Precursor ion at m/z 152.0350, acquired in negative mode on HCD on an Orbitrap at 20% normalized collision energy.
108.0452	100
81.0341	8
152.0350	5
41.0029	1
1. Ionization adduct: [M-H]-
2. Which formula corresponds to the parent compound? C7H7NO3
3. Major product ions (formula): 108.0452 C6H6NO-
4. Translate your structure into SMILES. o1cnc(C2CC2)c1C(=O)O
